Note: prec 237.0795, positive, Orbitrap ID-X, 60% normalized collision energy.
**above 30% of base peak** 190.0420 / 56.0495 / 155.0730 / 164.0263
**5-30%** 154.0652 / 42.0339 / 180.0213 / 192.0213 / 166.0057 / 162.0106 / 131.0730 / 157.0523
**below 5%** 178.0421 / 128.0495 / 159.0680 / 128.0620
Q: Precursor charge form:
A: [M+H]+
Q: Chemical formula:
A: C12H13ClN2O
Q: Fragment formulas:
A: 192.0213 C10H7ClNO+, 190.0420 C11H9ClN+, 180.0213 C9H7ClNO+, 164.0263 C9H7ClN+, 155.0730 C11H9N+, 154.0652 C11H8N+, 56.0495 C3H6N+, 42.0339 C2H4N+
Q: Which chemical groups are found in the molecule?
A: lactam, secondary amine, benzene ring, piperidine, aryl chloride
Q: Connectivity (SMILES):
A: O=C1Nc2cc(Cl)ccc2C12CCNCC2
